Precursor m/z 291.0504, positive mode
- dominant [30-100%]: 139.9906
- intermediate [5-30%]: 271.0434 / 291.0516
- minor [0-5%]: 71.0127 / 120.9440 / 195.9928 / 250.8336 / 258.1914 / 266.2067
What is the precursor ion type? [M+H-NH3]+. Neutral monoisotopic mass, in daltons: 307.0699. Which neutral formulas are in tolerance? C12H13ClF3N3O (-0.8 ppm), C11H13N7S2 (+7.4 ppm), C7H18FN3O5S2 (+8.1 ppm), C9H19F2NO4S2 (-8.7 ppm), C11H17NO7S (-9.4 ppm); 56 CHNOPSFCl formulas within 10 ppm. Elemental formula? C12H13ClF3N3O. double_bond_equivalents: 6. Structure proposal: NC1CCC(C(F)(F)F)N(C(=O)c2ccncc2Cl)C1. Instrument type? Bruker timsTOF Pro 2. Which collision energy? 20 eV. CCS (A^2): 148.7.
